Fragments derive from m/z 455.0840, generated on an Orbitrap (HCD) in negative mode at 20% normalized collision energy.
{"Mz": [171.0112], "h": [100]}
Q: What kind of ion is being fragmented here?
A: [M-H]-
Q: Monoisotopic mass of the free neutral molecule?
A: 456.0911
Q: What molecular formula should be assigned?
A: C23H21ClN2O4S
Q: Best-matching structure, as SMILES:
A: c1cc(S(=O)(=O)N2CCCc3cc(NC(=O)c4ccccc4Cl)ccc32)ccc1OC
